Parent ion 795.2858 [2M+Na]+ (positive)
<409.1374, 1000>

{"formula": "C20H22N2O6", "fragments": "409.1374 C20H22N2NaO6+", "instrument": "Bruker timsTOF Pro 2", "collision_energy": "40 eV", "ccs": "267.1"}
